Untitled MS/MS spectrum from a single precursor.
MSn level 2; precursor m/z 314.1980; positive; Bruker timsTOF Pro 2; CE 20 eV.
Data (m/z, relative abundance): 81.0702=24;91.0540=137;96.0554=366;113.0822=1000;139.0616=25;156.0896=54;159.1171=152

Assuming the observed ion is [M+H]+, M is 314.1980 - 1.0073 = 313.1907 Da.
Tolerance 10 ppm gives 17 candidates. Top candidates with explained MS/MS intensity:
C17H23N5O +1.5 ppm, 100%
C14H24FN5O2 -2.2 ppm, 100%
C15H28N3O2P -3.8 ppm, 100%
C14H27N5OS -9.3 ppm, 100%
Parsimony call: C17H23N5O (+1.5 ppm, RDBE 9) beats C14H24FN5O2, which covers the fragments equally but needs more heteroatom kinds.
Main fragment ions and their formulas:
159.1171 C12H15+, loss of C5H9N5O
156.0896 C5H10N5O+, loss of C12H14
113.0822 C4H9N4+, loss of C13H15NO
96.0554 C4H6N3+, loss of C13H18N2O
91.0540 C7H7+, loss of C10H17N5O; benzyl/tropylium
Substructure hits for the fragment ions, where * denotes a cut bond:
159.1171 *C(c1ccccc1)C1CCCC1
156.0896 *NC(=O)NC(C)c1nc[nH]n1
113.0822 *NC(C)c1nc[nH]n1
96.0554 *C(C)c1nc[nH]n1
Everything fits c1(C(C)NC(=O)NC(c2ccccc2)C2CCCC2)nc[nH]n1, a C17H23N5O molecule.
